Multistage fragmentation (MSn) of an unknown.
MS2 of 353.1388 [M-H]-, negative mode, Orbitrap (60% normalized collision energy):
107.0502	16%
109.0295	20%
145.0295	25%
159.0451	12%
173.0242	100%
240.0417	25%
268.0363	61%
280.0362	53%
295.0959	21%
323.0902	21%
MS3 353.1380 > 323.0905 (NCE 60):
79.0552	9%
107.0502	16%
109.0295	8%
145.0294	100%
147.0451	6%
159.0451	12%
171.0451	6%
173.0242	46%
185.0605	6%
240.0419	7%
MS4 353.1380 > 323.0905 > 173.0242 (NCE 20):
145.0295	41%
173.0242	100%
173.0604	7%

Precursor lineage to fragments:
C21H21O5- -(C2H6)-> C19H15O5- -(C9H10O2)-> C10H5O3-
Q: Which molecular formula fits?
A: C21H22O5
Q: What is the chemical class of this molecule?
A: Phenylpropanoids and polyketides / 2-arylbenzofuran flavonoids
Q: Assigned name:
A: Gancaonin I
Q: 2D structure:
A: COc1cc2oc(-c3ccc(O)cc3O)cc2c(OC)c1CC=C(C)C
